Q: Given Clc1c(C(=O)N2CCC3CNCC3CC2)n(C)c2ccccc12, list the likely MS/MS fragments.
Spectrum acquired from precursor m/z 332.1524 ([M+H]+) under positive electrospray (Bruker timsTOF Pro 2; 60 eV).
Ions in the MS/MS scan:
{"ions": [[123.000, 100], [164.027, 25], [192.022, 18]]}
Ion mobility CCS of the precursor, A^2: 175.0
